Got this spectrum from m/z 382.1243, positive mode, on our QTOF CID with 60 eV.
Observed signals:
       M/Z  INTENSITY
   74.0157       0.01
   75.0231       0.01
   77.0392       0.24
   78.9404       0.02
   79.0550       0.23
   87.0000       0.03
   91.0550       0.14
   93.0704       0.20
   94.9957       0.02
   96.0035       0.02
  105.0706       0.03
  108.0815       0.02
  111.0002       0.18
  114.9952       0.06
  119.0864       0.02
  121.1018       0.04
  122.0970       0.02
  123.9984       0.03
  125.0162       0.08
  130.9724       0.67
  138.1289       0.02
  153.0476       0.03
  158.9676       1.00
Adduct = [M+H]+
Formula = C19H24ClNO3S
Smiles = CC(C)(C(=O)N1CC2(CCC2)C1C1CC1)S(=O)(=O)c1ccc(Cl)cc1
